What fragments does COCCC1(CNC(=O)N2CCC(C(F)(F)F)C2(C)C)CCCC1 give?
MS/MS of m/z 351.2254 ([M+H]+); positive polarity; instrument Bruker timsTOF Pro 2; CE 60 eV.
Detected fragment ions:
#Peak m/z,norm. int.,annotation
82.065,0.04,C5H8N+
83.073,0.05,C5H9N+
91.035,0.04,C4H5F2+
103.036,0.03,C5H5F2+
109.045,0.05,
111.061,0.07,C7H8F+
128.087,0.03,C7H11FN+
131.067,0.03,C7H9F2+
132.062,0.14,C6H8F2N+
152.069,1.00,C6H9F3N+
Ion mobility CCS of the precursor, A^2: 178.9
